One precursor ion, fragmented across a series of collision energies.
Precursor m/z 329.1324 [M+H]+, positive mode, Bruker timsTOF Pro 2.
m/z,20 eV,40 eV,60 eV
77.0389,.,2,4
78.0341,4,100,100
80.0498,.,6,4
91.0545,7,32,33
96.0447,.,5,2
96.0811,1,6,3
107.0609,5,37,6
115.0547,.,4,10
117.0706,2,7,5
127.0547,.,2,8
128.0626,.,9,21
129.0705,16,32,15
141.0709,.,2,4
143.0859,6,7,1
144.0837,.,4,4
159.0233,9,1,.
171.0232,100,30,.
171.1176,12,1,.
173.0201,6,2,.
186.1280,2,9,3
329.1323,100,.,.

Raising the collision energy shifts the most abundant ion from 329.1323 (C18H21N2O2S+) to 78.0341 (C5H4N+).
{"fragments": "171.1176 C13H15+, 129.0705 C10H9+, 128.0626 C10H8+, 91.0545 C7H7+, 78.0341 C5H4N+", "formula": "C18H20N2O2S", "smiles": "O=S(=O)(c1ccccn1)N1CC(c2ccccc2)C2(CCC2)C1"}
